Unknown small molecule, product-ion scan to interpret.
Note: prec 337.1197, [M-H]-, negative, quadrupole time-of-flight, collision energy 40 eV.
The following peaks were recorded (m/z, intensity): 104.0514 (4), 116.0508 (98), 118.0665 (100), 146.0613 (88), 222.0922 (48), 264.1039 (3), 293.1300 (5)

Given [M-H]-, one obtains M = 337.1197 + 1.0073 = 338.1270 Da.
Accurate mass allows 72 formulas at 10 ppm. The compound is C19H18N2O4 (+0.9 ppm, 12 rings plus double bonds).
Major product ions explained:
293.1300 C18H17N2O2-, loss of carbon dioxide (CO2)
264.1039 C17H14NO2-, loss of C2H3NO2
222.0922 C15H12NO-, loss of C4H5NO3
146.0613 C9H8NO-, loss of C10H9NO3
118.0665 C8H8N-, loss of C11H9NO4
116.0508 C8H6N-, loss of C11H11NO4
104.0514 C7H6N-, loss of C12H11NO4
Which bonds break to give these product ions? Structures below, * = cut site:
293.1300 *c1ccc2c(c1)CCN2C(=O)c1ccc(CNC(C)=O)cc1
264.1039 *Cc1ccc(C(=O)N2CCc3cc(C(*)=O)ccc32)cc1
222.0922 *c1ccc(C(=O)N2CCc3cc(*)ccc32)cc1
146.0613 *c1ccc(CNC(C)=O)cc1
Our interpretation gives 1-[4-(acetamidomethyl)benzoyl]-2,3-dihydro-1H-indole-5-carboxylic acid (C19H18N2O4): CC(=O)NCc1ccc(C(=O)N2CCc3cc(C(=O)O)ccc32)cc1
